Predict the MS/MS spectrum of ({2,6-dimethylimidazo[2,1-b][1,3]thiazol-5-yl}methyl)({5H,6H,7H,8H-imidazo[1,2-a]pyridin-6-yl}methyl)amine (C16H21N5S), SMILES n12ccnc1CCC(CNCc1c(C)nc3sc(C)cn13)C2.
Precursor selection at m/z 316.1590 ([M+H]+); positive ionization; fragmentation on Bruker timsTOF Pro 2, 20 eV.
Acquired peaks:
S (above 30% of base peak)	153.0481 [C7H9N2S+] / 164.1184 [C9H14N3+] / 165.0484 [C8H9N2S+] / 316.1589 [C16H22N5S+]
M (5-30%)	167.0449
